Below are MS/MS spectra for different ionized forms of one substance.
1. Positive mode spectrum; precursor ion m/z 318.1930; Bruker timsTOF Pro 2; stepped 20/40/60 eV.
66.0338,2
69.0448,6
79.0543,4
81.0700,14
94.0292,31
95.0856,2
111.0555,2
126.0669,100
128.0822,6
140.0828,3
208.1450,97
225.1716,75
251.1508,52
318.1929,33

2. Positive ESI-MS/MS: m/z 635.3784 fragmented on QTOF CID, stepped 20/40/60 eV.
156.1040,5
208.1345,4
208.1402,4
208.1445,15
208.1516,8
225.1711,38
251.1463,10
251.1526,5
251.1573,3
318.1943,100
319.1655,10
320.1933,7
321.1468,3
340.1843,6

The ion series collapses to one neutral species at 317.1857 from 318.1930 as [M+H]+, 317.1856 from 635.3784 as [2M+H]+.
Question: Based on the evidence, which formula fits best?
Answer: C16H23N5O2
Question: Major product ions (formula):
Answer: from the [2M+H]+ precursor, 318.1943 C16H24N5O2+; 225.1711 C11H21N4O+; 208.1445 C11H18N3O+
Question: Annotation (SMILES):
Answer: c1ccc(C(=O)NC2CCCCC2Cc2nn(C)c(=O)n2C)[nH]1
